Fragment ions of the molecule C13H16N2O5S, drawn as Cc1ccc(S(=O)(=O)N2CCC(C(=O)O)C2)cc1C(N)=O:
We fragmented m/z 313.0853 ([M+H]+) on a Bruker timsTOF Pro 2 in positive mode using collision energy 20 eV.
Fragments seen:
68.0495; 28 | 134.0609; 150 | 150.0557; 34 | 183.0121; 25 | 198.0223; 425 | 199.0055; 39 | 215.1184; 196 | 267.0802; 999 | 268.0635; 67 | 269.0770; 78 | 278.0491; 151 | 295.0752; 822 | 296.0594; 315 | 297.0681; 117 | 298.0571; 20 | 313.0852; 97
Collision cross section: 167.0
